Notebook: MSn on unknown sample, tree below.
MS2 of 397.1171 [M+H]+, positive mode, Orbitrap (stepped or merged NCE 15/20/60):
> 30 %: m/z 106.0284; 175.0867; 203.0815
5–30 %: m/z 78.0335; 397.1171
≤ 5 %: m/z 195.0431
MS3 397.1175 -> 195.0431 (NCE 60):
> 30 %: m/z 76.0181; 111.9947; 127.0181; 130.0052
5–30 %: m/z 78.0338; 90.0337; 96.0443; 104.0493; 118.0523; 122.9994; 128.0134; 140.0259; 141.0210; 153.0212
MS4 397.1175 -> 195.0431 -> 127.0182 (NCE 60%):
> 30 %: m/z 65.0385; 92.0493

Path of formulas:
C19H18ClN6O2+ -(C11H10N2O2)-> C8H8ClN4+
formula	C19H17ClN6O2
smiles	O=C(Nc1ccn(-c2ncccc2Cl)n1)C1CCCN1C(=O)c1ccncc1
